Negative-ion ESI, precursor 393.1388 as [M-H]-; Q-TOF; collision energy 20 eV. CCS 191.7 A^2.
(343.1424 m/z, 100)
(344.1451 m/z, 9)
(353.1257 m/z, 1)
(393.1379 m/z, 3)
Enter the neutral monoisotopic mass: 394.1453. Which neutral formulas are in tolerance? C13H23F5N4O2S (-0.3 ppm), C18H20F2N4O4 (+2.1 ppm), C16H28ClF4O2P (+2.3 ppm), C15H28Cl2N6S (-3.2 ppm), C20H24ClF5 (-6.6 ppm); 145 CHNOPSFCl formulas within 10 ppm. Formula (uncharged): C18H20F2N4O4. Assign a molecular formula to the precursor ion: C18H19F2N4O4-. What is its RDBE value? 10. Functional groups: amide, benzene ring, piperidine. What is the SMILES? Cc1noc(C2CCN(C(=O)CNC(=O)c3ccccc3OC(F)F)CC2)n1. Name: 2-(difluoromethoxy)-N-{2-[4-(3-methyl-1,2,4-oxadiazol-5-yl)piperidin-1-yl]-2-oxoethyl}benzamide.
